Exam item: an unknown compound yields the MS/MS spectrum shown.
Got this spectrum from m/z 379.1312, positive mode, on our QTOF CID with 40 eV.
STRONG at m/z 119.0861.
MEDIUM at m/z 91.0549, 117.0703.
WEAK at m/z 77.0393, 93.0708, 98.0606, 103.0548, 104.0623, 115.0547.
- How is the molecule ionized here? [M+H]+
- Neutral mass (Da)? 378.1225
- Formula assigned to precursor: C16H22F3N2O3S+
- Major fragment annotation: 117.0703 C9H9+, 98.0606 C5H8NO+
- m/z 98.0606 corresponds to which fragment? C5H8NO+
- Neutral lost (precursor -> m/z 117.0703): C7H13F3N2O3S
- State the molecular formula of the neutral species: C16H21F3N2O3S
- double_bond_equivalents: 6
- functional_groups: amide; sulfonamide; benzene ring; trifluoromethyl
- Predicted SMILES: N(CCc1ccc(C)cc1)(CC(F)(F)F)C(=O)C1CCN(C)S1(=O)=O
- Name: 2-methyl-N-[2-(4-methylphenyl)ethyl]-1,1-dioxo-N-(2,2,2-trifluoroethyl)-1lambda6,2-thiazolidine-5-carboxamide
